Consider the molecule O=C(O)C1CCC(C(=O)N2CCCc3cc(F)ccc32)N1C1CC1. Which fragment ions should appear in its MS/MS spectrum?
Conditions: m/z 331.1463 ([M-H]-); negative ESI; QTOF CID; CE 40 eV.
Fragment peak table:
INTENSE, over 30%: 150.0729 [C9H9FN-] 148.0569 [C9H7FN-] 146.0410 [C9H5FN-]
MODERATE, 5 to 30%: 152.0709 [C8H10NO2-] 112.0408 [C5H6NO2-]
FAINT, up to 5%: 126.0347
